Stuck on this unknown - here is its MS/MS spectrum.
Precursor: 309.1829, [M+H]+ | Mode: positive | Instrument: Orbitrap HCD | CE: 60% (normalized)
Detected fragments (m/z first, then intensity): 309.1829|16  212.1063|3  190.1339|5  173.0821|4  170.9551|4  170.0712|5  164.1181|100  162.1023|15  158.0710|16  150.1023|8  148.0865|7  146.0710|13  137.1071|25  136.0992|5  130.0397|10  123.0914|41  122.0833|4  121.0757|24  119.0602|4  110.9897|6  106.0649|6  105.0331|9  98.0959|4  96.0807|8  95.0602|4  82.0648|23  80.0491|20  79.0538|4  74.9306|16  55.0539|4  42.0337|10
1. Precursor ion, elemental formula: C17H21N6+
2. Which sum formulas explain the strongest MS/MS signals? 164.1181 C9H14N3+; 162.1023 C9H12N3+; 158.0710 C9H8N3+; 146.0710 C8H8N3+; 123.0914 C7H11N2+; 121.0757 C7H9N2+; 80.0491 C5H6N+; 42.0337 C2H4N+
3. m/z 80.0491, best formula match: C5H6N+
4. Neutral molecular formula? C17H20N6
5. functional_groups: aniline nitrogen, nitrile, pyridine, piperazine, pyrimidine
6. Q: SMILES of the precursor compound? Cc1nc(C)c(C)c(N2CCN(c3cnccc3C#N)CC2)n1
